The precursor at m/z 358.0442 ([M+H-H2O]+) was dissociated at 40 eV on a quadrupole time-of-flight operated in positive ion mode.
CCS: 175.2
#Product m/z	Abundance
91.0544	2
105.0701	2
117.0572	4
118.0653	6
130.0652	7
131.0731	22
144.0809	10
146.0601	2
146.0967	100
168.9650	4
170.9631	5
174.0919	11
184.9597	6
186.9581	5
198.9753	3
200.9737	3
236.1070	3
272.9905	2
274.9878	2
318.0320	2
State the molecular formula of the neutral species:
C18H18BrNO3
Which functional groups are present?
amide; alcohol; benzene ring; aryl bromide
Predicted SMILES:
CC1Cc2ccccc2N1C(=O)COc1ccc(Br)cc1CO
